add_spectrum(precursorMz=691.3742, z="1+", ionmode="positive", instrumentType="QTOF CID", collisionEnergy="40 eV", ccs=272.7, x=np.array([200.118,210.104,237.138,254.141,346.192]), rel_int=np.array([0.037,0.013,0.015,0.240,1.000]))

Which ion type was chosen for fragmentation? [2M+H]+
Which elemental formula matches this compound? C22H23N3O
Any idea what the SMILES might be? c1(CNc2ccc(NC(=O)C(CC)c3ccccc3)cc2)ccccn1
Name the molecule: 2-phenyl-N-(4-{[(pyridin-2-yl)methyl]amino}phenyl)butanamide
